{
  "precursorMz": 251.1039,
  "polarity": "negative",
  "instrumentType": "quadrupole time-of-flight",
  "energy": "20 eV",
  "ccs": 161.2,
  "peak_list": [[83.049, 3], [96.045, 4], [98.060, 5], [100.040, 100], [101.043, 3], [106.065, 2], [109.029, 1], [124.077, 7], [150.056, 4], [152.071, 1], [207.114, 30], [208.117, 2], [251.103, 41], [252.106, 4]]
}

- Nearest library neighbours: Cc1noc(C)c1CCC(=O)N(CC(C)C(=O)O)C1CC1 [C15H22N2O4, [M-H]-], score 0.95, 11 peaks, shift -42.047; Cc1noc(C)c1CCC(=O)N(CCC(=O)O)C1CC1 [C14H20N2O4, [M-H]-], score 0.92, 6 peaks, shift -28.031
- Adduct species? [M-H]-
- Formulas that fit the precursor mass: C12H16N2O4 (+0.7 ppm), C10H18F2N2OS (+1.5 ppm), C13H17FN2S (+6.1 ppm), C12H19ClF2O (+7.6 ppm); 14 CHNOPSFCl formulas within 10 ppm
- Proposed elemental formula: C12H16N2O4
- Which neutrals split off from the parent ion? CO2 (carbon dioxide) to 207.114
- Identify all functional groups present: carboxylic acid, amide
- What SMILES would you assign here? Cc1noc(C)c1CCC(=O)NC1(C(=O)O)CC1
